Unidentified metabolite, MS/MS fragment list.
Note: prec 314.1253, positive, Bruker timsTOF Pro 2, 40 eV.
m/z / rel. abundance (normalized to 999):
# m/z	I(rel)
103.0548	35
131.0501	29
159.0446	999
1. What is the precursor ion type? [M+H]+
2. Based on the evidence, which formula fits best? C15H15N5O3
3. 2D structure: C(=O)(c1c(C)oc2ccccc12)N1CCOC(c2nnn[nH]2)C1
